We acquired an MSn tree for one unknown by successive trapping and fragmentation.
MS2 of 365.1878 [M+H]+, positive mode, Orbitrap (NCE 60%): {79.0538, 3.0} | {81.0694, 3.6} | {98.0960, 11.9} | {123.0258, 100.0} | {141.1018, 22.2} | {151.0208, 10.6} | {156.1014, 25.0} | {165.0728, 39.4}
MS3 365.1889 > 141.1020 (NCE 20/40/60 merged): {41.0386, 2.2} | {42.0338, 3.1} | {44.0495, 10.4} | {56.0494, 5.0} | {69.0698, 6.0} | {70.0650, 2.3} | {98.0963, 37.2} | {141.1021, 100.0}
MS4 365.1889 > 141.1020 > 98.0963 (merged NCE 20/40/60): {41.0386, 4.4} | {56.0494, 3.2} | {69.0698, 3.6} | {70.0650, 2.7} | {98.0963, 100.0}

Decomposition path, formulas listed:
C19H29N2O3S+ -(C12H16O2S)-> C7H13N2O+ -(CHNO)-> C6H12N+
Formula: C19H28N2O3S
Smiles: COC(=O)N1CCC(CNC(=O)Cc2ccc(SC(C)C)cc2)CC1
